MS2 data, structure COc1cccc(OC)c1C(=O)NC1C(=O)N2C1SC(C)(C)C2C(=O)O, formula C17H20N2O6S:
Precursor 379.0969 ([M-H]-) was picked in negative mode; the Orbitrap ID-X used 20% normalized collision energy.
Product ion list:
223.0303: 11%
238.0537: 100% "C11H12NO3S-"
301.1185: 7% "C16H17N2O4-"
335.1055: 2% "C16H19N2O4S-"
